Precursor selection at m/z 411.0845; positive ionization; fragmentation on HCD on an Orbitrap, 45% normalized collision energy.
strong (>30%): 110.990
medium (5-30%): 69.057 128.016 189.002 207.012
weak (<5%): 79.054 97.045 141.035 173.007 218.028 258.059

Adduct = [M+H]+
Neutral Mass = 410.0770
Formula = C18H19FN2O4S2
Groups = amide; methoxy; sulfonamide; benzene ring; piperidine; pyrrolidine; thiophene
Smiles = COc1ccc(F)cc1S(=O)(=O)N1CC2CC1CC2NC(=O)c1cccs1
